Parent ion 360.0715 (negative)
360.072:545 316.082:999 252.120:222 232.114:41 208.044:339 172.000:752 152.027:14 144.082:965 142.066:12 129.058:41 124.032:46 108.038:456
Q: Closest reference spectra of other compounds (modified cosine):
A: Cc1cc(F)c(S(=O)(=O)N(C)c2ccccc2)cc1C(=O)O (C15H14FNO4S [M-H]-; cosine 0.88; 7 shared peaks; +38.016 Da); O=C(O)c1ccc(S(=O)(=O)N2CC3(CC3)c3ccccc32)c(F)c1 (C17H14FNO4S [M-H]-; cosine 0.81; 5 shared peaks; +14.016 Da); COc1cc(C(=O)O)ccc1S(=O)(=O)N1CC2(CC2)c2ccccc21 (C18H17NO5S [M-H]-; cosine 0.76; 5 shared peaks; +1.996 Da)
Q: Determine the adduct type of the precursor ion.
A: [M-H]-
Q: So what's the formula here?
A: C18H16FNO4S
Q: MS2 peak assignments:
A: 316.082 C17H15FNO2S-, 208.044 C10H10NO2S-, 172.000 C7H5FO2S-, 144.082 C10H10N-, 108.038 C7H5F-
Q: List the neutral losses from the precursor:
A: CO2 (carbon dioxide) to 316.082
Q: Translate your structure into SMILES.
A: Cc1cc(F)c(S(=O)(=O)N2CC3(CC3)c3ccccc32)cc1C(=O)O
Q: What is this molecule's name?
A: 5-({1',2'-dihydrospiro[cyclopropane-1,3'-indol]-1'-yl}sulfonyl)-4-fluoro-2-methylbenzoic acid
Q: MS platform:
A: Bruker timsTOF Pro 2
Q: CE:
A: stepped 20/40/60 eV
Q: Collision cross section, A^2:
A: 176.9
